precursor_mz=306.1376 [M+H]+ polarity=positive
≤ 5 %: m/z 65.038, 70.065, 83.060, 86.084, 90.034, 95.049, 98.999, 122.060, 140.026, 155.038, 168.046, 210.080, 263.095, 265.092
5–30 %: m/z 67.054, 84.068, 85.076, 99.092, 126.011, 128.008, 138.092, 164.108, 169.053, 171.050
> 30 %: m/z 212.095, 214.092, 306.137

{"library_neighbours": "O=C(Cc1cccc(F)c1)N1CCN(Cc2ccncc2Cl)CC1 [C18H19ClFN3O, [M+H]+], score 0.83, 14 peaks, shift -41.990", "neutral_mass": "305.1295", "formula": "C16H20ClN3O", "precursor_ion": "C16H21ClN3O+", "smiles": "O=C(C1CC=CC1)N1CCN(Cc2ccc(Cl)cn2)CC1", "instrument": "Bruker timsTOF Pro 2", "collision_energy": "stepped 20/40/60 eV", "ccs": "176.7"}
